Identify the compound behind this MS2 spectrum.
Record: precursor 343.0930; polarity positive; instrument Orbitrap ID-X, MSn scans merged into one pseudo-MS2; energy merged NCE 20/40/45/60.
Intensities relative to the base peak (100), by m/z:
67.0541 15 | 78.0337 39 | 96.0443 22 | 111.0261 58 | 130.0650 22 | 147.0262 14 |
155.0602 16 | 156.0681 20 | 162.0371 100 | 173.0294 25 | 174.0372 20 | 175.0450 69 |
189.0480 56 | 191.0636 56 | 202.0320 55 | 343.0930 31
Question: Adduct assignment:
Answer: [M+H]+
Question: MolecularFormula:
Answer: C18H18N2OS2
Question: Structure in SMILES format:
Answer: Cc1ccsc1CCC(=O)NCc1ccnc(-c2ccsc2)c1
